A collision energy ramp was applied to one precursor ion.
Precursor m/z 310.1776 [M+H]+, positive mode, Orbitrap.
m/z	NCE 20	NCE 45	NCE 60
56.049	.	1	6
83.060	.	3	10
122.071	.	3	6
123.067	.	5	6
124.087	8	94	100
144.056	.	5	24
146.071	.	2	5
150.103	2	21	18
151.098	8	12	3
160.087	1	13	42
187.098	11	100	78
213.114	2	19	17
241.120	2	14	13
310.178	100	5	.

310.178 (C16H20N7+) is most intense at low collision energy but is overtaken by 124.087 (C6H10N3+) at high collision energy.
FRAGMENTS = 213.114 C12H13N4+, 187.098 C10H11N4+, 151.098 C7H11N4+, 150.103 C8H12N3+, 144.056 C8H6N3+, 124.087 C6H10N3+
FORMULA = C16H19N7
SMILES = Cc1nc(N2CCN(c3nccn3C)CC2)c2ccncc2n1
